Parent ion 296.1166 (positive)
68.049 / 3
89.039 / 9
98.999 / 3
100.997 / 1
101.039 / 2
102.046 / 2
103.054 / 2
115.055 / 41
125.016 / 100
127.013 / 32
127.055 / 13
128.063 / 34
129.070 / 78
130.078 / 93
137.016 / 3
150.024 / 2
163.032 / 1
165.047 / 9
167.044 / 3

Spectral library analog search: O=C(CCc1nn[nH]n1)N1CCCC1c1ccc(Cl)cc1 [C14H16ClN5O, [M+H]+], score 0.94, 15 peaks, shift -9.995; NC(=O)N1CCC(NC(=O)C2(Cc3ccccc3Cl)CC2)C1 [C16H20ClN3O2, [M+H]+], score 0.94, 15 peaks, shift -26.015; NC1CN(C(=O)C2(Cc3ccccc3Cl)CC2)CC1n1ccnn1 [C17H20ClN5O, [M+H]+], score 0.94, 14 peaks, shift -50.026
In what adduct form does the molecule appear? [M+H]+
Q: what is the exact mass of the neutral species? 295.1088
Composition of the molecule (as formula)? C14H18ClN3O2
Which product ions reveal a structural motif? 125.016 = chlorobenzyl
2D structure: c1(C2CCCN2CCC(=O)NC(N)=O)ccc(Cl)cc1
Chemical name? {3-[2-(4-chlorophenyl)pyrrolidin-1-yl]propanoyl}urea
Which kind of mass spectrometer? Bruker timsTOF Pro 2
Which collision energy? 60 eV
CCS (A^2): 166.3
